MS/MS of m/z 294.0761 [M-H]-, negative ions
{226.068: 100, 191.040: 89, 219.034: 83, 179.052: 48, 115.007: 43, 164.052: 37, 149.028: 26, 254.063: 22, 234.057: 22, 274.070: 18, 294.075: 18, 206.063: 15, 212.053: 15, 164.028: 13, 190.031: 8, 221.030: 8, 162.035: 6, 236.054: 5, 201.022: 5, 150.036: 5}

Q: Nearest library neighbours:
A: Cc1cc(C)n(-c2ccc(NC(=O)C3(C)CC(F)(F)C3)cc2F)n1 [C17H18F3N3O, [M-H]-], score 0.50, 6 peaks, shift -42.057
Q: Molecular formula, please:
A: C12H13F4NO3
Q: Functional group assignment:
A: amide; methoxy; benzene ring; trifluoromethyl; aryl fluoride
Q: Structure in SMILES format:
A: COc1ccc(CNC(=O)COCC(F)(F)F)cc1F
Q: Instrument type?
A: Bruker timsTOF Pro 2
Q: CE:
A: 20 eV
Q: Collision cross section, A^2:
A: 163.9
